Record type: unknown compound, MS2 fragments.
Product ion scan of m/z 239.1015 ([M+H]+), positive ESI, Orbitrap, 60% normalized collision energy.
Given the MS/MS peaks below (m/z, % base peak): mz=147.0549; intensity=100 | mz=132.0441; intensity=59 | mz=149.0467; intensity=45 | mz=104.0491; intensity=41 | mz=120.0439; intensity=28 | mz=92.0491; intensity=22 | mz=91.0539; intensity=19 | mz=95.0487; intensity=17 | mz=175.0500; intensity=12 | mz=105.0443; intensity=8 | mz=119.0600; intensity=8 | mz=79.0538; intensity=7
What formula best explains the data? C11H14N2O4
Annotation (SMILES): COC(=O)Nc1ccc(C)c(NC(=O)OC)c1
Compound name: Obtucarbamate A
